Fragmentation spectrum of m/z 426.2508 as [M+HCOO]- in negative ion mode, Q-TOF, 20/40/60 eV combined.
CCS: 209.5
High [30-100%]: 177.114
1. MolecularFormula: C22H31N5O
2. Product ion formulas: 177.114 C9H13N4-
3. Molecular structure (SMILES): CC(C)C(CNC(=O)N1CCC(Nc2cccnn2)CC1)Cc1ccccc1
